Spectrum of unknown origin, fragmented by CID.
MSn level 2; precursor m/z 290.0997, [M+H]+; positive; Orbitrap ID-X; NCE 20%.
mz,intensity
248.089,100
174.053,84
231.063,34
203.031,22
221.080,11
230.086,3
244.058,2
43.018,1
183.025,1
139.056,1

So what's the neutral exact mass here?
289.0926
Calculated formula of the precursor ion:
C13H15F3NO3+
What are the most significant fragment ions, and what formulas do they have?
248.089 C11H13F3NO2+, 231.063 C11H10F3O2+, 203.031 C9H6F3O2+, 174.053 C8H7F3N+
Can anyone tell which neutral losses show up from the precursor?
C2H2O (ketene) to 248.089
Which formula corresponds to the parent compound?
C13H14F3NO3
Compute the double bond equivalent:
6
SMILES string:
c1ccccc1C(NC(C)=O)(C(=O)OCC)C(F)(F)F
